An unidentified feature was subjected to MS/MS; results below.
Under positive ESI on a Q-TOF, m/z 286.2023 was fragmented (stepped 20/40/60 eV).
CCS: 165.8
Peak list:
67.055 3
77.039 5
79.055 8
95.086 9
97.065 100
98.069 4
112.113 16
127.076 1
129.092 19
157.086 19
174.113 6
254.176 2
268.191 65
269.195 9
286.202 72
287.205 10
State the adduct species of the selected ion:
[M+H]+
What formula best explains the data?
C15H27NO4
Elucidated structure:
COCC1(C(=O)NC2CCCCCC2O)CCOCC1
